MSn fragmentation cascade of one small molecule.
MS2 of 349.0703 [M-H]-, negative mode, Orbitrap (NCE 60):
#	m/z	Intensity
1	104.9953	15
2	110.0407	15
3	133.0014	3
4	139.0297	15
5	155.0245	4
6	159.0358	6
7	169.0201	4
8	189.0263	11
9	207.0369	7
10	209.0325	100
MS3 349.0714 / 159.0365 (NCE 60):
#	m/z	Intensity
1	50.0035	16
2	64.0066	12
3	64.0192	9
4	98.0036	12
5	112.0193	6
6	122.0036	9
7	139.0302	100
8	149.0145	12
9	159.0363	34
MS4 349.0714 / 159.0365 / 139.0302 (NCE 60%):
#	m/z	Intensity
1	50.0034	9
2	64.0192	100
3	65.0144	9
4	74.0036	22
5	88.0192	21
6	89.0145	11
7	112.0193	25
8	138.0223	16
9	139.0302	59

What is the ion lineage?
C16H9F4N4O-, minus C7H5F3N2O gives C9H4FN2-, minus FH gives C9H3N2-
formula: C16H10F4N4O
smiles: O=C(Nc1ccncc1)c1cnn(-c2ccccc2F)c1C(F)(F)F
